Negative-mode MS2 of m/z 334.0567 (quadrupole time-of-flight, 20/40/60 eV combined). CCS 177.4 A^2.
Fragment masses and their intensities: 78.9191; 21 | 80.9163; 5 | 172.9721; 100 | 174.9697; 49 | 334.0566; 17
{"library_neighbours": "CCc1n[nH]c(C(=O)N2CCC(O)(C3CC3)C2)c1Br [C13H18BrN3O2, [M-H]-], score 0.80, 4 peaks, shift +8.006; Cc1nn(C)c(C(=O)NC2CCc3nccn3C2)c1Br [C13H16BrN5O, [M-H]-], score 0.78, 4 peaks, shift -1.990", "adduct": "[M-H]-", "formula": "C15H18BrN3O", "fragments": "172.9721 C5H6BrN2-, 78.9191 Br-", "smiles": "Cc1ccc(NC(=O)CCn2nc(C)c(Br)c2C)cc1"}
